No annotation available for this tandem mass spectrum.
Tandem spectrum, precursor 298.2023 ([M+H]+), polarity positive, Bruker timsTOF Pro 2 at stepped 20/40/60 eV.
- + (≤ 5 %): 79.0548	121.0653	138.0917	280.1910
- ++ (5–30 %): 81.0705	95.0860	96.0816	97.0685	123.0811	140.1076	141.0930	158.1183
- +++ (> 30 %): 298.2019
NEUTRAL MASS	297.1940
FRAGMENTS	141.0930 C8H13O2+, 140.1076 C8H14NO+, 96.0816 C6H10N+
FORMULA	C16H27NO4
NAME	3-{1-[3-(oxan-2-yl)propanoyl]piperidin-3-yl}propanoic acid
SMILES	O=C(O)CCC1CCCN(C(=O)CCC2CCCCO2)C1
